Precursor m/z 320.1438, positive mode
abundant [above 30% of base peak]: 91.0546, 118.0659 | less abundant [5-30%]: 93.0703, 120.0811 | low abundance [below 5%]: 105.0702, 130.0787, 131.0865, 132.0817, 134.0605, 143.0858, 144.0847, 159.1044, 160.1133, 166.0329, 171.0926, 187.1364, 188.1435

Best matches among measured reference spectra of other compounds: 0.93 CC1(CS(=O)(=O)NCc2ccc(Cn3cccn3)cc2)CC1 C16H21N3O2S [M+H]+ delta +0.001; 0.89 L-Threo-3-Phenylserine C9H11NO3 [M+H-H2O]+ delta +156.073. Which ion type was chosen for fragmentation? [M+H]+. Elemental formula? C16H21N3O2S. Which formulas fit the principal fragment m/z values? 120.0811 C8H10N+, 118.0659 C8H8N+, 91.0546 C7H7+. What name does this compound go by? 1-methyl-N-({4-[(1H-pyrazol-1-yl)methyl]phenyl}methyl)cyclobutane-1-sulfonamide. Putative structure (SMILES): CC1(S(=O)(=O)NCc2ccc(Cn3cccn3)cc2)CCC1. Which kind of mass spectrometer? Bruker timsTOF Pro 2. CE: 40 eV. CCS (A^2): 170.2.
